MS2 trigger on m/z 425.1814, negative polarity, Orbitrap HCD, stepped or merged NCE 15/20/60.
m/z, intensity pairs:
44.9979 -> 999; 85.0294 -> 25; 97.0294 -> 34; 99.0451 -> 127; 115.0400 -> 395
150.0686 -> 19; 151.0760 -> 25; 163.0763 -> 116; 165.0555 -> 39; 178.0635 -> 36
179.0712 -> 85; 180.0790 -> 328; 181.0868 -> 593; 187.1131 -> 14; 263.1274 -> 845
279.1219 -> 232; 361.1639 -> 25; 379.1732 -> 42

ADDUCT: [M+HCOO]-
FORMULA: C20H28O7
CLASS: Prenol lipids / Monoterpenoids
SMILES: CC=C(C)C(=O)OC1C=C(CO)C(=O)C(OC(=O)C(C)=CCO)C1C(C)C
